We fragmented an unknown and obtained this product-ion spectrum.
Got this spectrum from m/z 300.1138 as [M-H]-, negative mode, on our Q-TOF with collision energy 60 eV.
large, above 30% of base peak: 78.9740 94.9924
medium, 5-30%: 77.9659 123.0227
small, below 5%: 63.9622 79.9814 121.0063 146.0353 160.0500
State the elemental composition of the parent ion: C11H18N5O3S-
Formula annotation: C11H19N5O3S
Rings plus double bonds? 5
Identity: (4R,5R)-4-[(ethylsulfamoyl)amino]-1-methyl-5-(1-methyl-1H-pyrazol-5-yl)pyrrolidin-2-one
Top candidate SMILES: CCNS(=O)(=O)NC1CC(=O)N(C)C1c1ccnn1C
